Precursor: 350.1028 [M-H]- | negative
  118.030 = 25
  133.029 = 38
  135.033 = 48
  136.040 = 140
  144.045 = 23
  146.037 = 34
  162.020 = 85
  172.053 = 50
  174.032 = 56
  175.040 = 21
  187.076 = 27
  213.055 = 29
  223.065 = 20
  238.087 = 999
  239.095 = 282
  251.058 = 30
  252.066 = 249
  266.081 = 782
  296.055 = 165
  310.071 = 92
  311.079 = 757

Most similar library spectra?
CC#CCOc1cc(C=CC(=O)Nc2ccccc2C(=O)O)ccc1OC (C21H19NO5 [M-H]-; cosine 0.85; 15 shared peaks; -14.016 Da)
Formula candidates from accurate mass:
C12H21N3O7S (+0.2 ppm), C20H17NO5 (-1.7 ppm), C11H22ClF3N3O2P (+3.0 ppm), C11H16F3N7OS (+3.3 ppm), C21H21NS2 (-4.2 ppm); 44 CHNOPSFCl formulas within 5 ppm
Formula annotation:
C20H17NO5
Q: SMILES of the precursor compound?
c1(OC)cc(C=CC(=O)Nc2ccccc2C(=O)O)ccc1OCC#C
MS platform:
Orbitrap ID-X
CE:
NCE 30
